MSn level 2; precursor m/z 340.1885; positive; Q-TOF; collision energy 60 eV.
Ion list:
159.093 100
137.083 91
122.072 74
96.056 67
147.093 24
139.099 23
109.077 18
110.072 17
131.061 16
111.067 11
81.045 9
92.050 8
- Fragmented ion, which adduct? [M+H]+
- Formula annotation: C17H21N7O
- Suggested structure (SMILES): Cc1nnc2n1CC(C(N)=O)N(CCc1nc3ccccc3n1C)C2
